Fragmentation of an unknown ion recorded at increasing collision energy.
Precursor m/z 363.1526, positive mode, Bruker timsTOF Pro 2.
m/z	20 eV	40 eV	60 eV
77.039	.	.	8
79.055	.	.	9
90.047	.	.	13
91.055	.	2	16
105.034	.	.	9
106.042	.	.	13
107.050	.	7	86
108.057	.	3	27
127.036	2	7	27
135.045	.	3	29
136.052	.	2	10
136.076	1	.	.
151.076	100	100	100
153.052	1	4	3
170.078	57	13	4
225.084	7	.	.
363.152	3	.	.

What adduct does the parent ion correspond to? [M+H]+
Assign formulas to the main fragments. 170.078 C9H10F2N+; 151.076 C9H11O2+; 127.036 C7H5F2+; 107.050 C7H7O+; 106.042 C7H6O+; 91.055 C7H7+
Elemental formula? C19H20F2N2O3
Identity: 3-[2-(2,6-difluorophenyl)cyclopropyl]-1-[(3,4-dimethoxyphenyl)methyl]urea
Write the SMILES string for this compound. COc1ccc(CNC(=O)NC2CC2c2c(F)cccc2F)cc1OC
